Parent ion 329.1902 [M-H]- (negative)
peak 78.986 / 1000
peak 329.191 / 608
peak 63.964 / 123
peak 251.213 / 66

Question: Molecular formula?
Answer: C16H30N2O3S
Question: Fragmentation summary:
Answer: 251.213 C15H27N2O-, 78.986 CH3O2S-, 63.964 O2S-
Question: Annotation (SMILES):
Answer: CS(=O)(=O)N1CCCCC1C(=O)NCC1CCCCCCC1
Question: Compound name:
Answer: N-(cyclooctylmethyl)-1-methanesulfonylpiperidine-2-carboxamide
Question: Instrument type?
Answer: Bruker timsTOF Pro 2
Question: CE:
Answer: 20 eV
Question: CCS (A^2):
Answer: 184.0
